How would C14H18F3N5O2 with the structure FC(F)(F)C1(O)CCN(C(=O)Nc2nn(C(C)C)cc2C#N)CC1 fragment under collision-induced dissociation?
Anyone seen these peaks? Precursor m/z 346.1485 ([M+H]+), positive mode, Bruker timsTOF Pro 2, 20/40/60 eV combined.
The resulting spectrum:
ProductMz;Height %;Annotation
77.0199;4;C3H3F2+
103.0356;11;C5H5F2+
112.0559;5;
115.0356;5;C6H5F2+
132.0623;38;C6H8F2N+
135.0306;24;C5H3N4O+
152.0686;57;C6H9F3N+
170.0792;91;C6H11F3NO+
177.0776;9;C8H9N4O+
196.0583;14;C7H9F3NO2+
304.1017;10;C11H13F3N5O2+
346.1492;100;C14H19F3N5O2+
